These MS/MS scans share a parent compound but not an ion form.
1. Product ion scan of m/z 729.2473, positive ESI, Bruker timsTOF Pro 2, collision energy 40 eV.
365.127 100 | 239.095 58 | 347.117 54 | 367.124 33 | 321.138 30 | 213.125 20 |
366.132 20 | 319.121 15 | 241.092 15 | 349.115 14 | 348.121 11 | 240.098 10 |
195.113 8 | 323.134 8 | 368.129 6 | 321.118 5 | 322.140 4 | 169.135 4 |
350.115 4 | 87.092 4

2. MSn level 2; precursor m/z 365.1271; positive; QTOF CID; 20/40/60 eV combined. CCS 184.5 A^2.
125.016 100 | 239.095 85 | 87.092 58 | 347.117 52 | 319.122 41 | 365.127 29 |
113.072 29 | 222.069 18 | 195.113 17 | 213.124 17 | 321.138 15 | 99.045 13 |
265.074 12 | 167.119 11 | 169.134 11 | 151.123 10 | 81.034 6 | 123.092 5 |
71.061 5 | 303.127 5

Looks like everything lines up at 364.1200 from 729.2473 as [2M+H]+, 364.1198 from 365.1271 as [M+H]+ neutral.
{"formula": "C18H21ClN2O4", "fragments": "from the [2M+H]+ precursor, 365.127 C18H22ClN2O4+; 319.121 C17H20ClN2O2+; 239.095 C12H16ClN2O+; 213.125 C10H17N2O3+; 195.113 C10H15N2O2+", "smiles": "O=C(Cc1cccc(Cl)c1)N1CCN(C(=O)C2(C(=O)O)CCC2)CC1"}
